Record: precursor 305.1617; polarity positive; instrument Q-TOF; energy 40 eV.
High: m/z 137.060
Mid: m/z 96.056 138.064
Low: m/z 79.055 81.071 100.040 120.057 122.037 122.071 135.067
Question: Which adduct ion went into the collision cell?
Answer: [M+H]+
Question: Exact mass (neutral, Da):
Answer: 304.1535
Question: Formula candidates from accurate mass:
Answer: C7H22ClFN8O2 (+2.0 ppm), C15H20N4O3 (+2.9 ppm), C13H17FN8 (-5.3 ppm), C10H21ClN8O (+5.7 ppm); 21 CHNOPSFCl formulas within 10 ppm
Question: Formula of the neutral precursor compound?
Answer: C15H20N4O3
Question: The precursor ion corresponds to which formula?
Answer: C15H21N4O3+
Question: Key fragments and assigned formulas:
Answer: 137.060 C8H9O2+, 100.040 C4H6NO2+, 96.056 C4H6N3+, 81.071 C6H9+
Question: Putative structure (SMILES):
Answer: CCc1oc(C(=O)N2CC(OC)CC2c2ncn[nH]2)cc1C
